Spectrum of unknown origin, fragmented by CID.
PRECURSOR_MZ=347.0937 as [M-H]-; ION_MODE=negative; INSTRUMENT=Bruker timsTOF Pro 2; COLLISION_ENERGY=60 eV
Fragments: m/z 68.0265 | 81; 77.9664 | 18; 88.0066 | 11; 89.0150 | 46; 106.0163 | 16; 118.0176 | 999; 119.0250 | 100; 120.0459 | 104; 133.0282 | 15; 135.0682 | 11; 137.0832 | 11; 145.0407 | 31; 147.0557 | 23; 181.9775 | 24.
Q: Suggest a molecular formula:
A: C14H16N6O3S
Q: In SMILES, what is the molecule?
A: c12cc(S(=O)(=O)NC3CCCn4ncnc43)cnc1onc2CC
